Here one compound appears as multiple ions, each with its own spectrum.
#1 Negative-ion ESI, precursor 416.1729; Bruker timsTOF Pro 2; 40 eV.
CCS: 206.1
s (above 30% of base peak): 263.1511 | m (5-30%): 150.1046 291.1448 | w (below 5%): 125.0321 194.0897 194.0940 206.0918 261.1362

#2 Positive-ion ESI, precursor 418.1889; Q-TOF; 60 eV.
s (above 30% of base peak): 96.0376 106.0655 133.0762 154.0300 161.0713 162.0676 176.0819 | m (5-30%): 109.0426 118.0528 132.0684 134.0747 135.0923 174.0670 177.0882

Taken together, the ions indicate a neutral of 417.1802 from 416.1729 as [M-H]-, 417.1816 from 418.1889 as [M+H]+.
- Formula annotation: C20H24FN5O4
- Annotate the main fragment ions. from the [M+H]+ precursor, 161.0713 C9H9N2O+, 154.0300 C7H5FNO2+, 133.0762 C8H9N2+, 106.0655 C7H8N+, 96.0376 C6H5F+
- What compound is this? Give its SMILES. O=C(c1c[nH]nc1C1CCCN(Cc2c(F)cccc2[N+](=O)[O-])C1)N1CCOCC1
- Compound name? 4-(3-{1-[(2-fluoro-6-nitrophenyl)methyl]piperidin-3-yl}-1H-pyrazole-4-carbonyl)morpholine
